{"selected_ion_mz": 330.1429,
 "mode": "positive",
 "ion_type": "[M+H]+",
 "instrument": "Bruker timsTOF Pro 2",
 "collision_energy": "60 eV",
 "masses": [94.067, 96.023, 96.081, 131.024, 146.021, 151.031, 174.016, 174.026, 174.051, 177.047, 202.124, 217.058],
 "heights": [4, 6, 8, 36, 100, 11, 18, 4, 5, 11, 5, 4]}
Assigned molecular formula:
C15H18F3N3O2
Any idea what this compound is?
3-{6-methyl-octahydro-2H-pyrido[4,3-b][1,4]oxazine-4-carbonyl}-2-(trifluoromethyl)pyridine
Annotation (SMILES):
CN1CCC2OCCN(C(=O)c3cccnc3C(F)(F)F)C2C1
